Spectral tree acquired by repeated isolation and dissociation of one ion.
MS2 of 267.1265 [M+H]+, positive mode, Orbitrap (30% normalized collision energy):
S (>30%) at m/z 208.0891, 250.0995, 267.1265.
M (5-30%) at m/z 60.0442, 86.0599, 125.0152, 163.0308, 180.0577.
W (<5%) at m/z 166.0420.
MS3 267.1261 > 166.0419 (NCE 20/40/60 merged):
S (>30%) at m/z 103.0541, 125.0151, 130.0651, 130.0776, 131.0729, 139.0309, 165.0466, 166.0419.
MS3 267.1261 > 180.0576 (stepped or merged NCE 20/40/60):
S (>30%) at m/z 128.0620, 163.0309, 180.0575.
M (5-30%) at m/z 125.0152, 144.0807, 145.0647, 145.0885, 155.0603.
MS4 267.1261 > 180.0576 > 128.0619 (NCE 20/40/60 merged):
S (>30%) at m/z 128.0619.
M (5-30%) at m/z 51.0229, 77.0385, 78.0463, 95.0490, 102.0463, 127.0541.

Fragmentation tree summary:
C14H20ClN2O+ -(C5H11NO)-> C9H9ClN+
C14H20ClN2O+ -(C4H9NO)-> C10H11ClN+ -(ClH3N)-> C10H8+
What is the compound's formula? C14H19ClN2O
What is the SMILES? CC(=O)NC1CCNC(Cc2ccc(Cl)cc2)C1
